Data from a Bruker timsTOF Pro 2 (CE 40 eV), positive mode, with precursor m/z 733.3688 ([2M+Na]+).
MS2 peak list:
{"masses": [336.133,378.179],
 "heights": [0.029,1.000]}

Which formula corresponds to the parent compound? C20H25N3O3
Q: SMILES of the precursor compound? C(c1cccc(NC(=O)c2ccc(OC(C)C)nc2)c1)N(CC)C(C)=O
